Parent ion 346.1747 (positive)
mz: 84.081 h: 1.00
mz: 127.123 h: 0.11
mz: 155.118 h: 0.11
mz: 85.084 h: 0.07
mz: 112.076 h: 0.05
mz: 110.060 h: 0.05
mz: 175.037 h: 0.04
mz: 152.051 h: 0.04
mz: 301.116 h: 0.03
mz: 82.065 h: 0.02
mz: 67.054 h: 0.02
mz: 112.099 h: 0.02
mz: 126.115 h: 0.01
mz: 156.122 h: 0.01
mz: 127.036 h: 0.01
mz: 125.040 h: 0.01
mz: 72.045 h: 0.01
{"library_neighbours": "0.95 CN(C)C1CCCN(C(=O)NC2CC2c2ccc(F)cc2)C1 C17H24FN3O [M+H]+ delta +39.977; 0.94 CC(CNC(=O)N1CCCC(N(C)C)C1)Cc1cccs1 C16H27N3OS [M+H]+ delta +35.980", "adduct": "[M+H]+", "neutral_mass": "345.1664", "formula": "C16H22F3N3O2", "smiles": "CN(C)C1CCCN(C(=O)NCc2c(F)cccc2OC(F)F)C1", "name": "N-{[2-(difluoromethoxy)-6-fluorophenyl]methyl}-3-(dimethylamino)piperidine-1-carboxamide", "instrument": "Bruker timsTOF Pro 2", "collision_energy": "40 eV", "ccs": "171.6"}
